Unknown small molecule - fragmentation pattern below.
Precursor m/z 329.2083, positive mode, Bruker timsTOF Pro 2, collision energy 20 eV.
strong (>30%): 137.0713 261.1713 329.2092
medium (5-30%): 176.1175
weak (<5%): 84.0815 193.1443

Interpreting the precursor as [M+H]+ gives M = 329.2083 - 1.0073, i.e. 328.2010 Da.
Mass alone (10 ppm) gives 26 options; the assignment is C17H24N6O, error -0.4 ppm, RDBE 9.
What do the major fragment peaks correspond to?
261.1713 C14H21N4O+, loss of C3H4N2
193.1443 C10H17N4+, loss of C7H8N2O
176.1175 C10H14N3+, loss of C7H11N3O
137.0713 C7H9N2O+, loss of C10H16N4
Suggested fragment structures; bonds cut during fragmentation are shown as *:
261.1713 *CCCC(=O)N1CCC(Nc2ccc(C)nn2)CC1
193.1443 *N1CCC(Nc2ccc(C)nn2)CC1
176.1175 *CCC(CC*)Nc1ccc(C)nn1
137.0713 *C(=O)CCCn1cccn1
Our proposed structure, Cc1ccc(NC2CCN(C(=O)CCCn3cccn3)CC2)nn1, matches the formula C17H24N6O.
